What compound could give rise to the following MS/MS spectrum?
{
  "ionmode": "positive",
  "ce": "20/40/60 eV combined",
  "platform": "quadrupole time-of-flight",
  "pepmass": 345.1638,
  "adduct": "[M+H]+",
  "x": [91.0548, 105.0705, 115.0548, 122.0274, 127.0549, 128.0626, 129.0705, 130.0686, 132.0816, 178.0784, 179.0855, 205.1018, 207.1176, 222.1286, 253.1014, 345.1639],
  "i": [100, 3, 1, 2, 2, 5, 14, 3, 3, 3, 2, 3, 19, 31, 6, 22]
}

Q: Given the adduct [M+H]+, what is the neutral mass? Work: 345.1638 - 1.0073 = 344.1565 Da.
Elemental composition C19H24N2O2S (+2.0 ppm, RDBE 9), picked from 64 formulas within 10 ppm.
Major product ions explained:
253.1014 C12H17N2O2S+, loss of toluene (C7H8)
222.1286 C16H16N+, loss of C3H9NO2S
207.1176 C16H15+, loss of C3H10N2O2S
205.1018 C16H13+, loss of C3H12N2O2S
132.0816 C9H10N+, loss of C10H15NO2S
129.0705 C10H9+, loss of C9H16N2O2S
128.0626 C10H8+, loss of C9H17N2O2S
91.0548 C7H7+, loss of C12H18N2O2S; benzyl/tropylium
Rough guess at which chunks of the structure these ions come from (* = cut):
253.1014 *C1c2ccccc2CCN1S(=O)(=O)N(C)CC
222.1286 *N1CCc2ccccc2C1Cc1ccccc1
207.1176 *CCc1ccccc1C(*)Cc1ccccc1
205.1018 *CCc1ccccc1C(*)Cc1ccccc1
The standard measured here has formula C19H24N2O2S and structure CCN(C)S(=O)(=O)N1CCc2ccccc2C1Cc1ccccc1.
